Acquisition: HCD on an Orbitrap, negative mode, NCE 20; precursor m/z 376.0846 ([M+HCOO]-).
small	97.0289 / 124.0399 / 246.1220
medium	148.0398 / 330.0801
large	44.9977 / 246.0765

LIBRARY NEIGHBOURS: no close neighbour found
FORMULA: C17H17NO4S
FRAGMENTS: 330.0801 C17H16NO4S-, 246.0765 C13H12NO4-, 97.0289 C5H5O2-
NEUTRAL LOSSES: CH2O2 (formic acid from the adduct) to 330.0801
SMILES: Cc1cc(C(=O)NCC(O)(c2ccoc2)c2cccs2)c(C)o1
